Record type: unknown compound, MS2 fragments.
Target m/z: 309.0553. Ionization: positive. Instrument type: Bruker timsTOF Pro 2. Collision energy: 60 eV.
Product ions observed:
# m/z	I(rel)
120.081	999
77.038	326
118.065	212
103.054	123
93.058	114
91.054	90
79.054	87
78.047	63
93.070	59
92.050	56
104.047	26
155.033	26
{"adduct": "[M+H]+", "formula": "C15H14Cl2N2O", "smiles": "CC(Nc1ccccc1)C(=O)Nc1ccc(Cl)cc1Cl"}
